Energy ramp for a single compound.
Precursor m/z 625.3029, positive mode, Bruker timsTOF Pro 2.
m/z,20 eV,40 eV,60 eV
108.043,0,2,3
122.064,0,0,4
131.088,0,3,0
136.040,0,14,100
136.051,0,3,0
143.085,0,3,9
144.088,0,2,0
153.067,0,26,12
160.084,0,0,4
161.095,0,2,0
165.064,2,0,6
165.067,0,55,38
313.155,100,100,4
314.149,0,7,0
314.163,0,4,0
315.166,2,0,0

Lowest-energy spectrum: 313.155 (C18H21N2O3+) on top. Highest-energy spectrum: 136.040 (C7H6NO2+) on top.
Adduct	[2M+H]+
Fragments	313.155 C18H21N2O3+; 165.067 C8H9N2O2+; 153.067 C7H9N2O2+; 136.040 C7H6NO2+
Formula	C18H20N2O3
Smiles	Cc1cc(C(=O)NCC2CCOC2c2ccccc2)cc(O)n1
